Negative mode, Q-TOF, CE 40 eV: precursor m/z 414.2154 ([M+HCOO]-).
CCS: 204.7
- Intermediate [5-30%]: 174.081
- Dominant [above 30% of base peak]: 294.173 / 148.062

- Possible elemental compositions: C14H33Cl2N7 (-0.7 ppm), C20H27N5O2 (+2.0 ppm), C18H37Cl2NO2 (-8.0 ppm); 34 CHNOPSFCl formulas within 10 ppm
- Which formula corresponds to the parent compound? C20H27N5O2
- Annotate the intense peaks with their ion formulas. 294.173 C17H20N5-
- Annotation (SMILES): CCC(Cc1ccc(C)cc1)N(C)c1ncnc2c1ncn2C(CO)CO
- What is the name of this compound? 2-(6-{methyl[1-(4-methylphenyl)butan-2-yl]amino}-9H-purin-9-yl)propane-1,3-diol
